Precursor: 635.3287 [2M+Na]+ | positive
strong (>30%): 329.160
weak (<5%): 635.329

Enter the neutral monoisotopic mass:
306.1692
Write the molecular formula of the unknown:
C15H22N4O3
Which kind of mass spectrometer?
Bruker timsTOF Pro 2
Energy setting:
20 eV
CCS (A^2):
248.7
